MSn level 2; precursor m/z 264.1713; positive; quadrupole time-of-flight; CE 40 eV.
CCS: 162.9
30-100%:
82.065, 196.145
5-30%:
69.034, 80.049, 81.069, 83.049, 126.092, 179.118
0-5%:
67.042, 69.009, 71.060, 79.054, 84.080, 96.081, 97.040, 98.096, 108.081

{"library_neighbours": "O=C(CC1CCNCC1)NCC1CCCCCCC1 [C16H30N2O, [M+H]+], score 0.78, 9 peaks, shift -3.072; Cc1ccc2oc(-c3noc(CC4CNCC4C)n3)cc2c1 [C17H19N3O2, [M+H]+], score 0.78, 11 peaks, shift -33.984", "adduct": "[M+H]+", "formula": "C14H21N3O2", "fragments": "196.145 C10H18N3O+, 179.118 C10H15N2O+, 126.092 C7H12NO+, 83.049 C5H7O+, 82.065 C5H8N+, 81.069 C6H9+, 80.049 C5H6N+, 69.034 C4H5O+", "smiles": "C1(C(=O)N2CCC(Cc3nc(CC)no3)CC2)CC1", "name": "1-cyclopropanecarbonyl-4-[(3-ethyl-1,2,4-oxadiazol-5-yl)methyl]piperidine"}
